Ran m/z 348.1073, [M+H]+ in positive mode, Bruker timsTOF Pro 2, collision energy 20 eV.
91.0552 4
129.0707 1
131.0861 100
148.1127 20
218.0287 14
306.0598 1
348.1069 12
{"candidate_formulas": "C10H20ClF2N5O2S (+1.7 ppm), C18H18FNO3S (+2.5 ppm), C14H22Cl2F3NO (-8.7 ppm); 81 CHNOPSFCl formulas within 10 ppm", "formula": "C18H18FNO3S", "fragments": "218.0287 C8H9FNO3S+; 131.0861 C10H11+", "smiles": "O=C(CS(=O)(=O)c1ccccc1F)NC(c1ccccc1)C1CC1"}
